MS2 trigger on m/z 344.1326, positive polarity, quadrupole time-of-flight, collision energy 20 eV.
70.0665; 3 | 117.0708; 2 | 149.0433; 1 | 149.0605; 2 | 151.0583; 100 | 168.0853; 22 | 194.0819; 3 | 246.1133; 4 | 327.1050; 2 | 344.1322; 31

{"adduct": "[M+H]+", "candidate_formulas": "C10H23FN5O3PS (+2.9 ppm), C19H21NO3S (+3.2 ppm), C14H21F4NO2S (+7.0 ppm), C16H17N5O4 (-8.0 ppm); 58 CHNOPSFCl formulas within 10 ppm", "formula": "C19H21NO3S", "smiles": "Cc1ccc(C2CCCN2C(=O)CCc2ccc(C(=O)O)cc2)s1"}
